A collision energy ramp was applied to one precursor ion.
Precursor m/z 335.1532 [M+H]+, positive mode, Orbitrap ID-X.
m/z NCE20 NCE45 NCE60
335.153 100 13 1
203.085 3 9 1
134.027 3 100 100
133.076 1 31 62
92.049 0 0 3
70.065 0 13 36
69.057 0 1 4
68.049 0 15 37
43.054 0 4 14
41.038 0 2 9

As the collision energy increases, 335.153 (C16H23N4O2S+) gives way to 134.027 (C4H8NO2S+) as the dominant ion.
Q: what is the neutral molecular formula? C16H22N4O2S
Please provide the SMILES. Cc1nc2ccccc2n1C1CCN(S(=O)(=O)N2CCCC2)C1
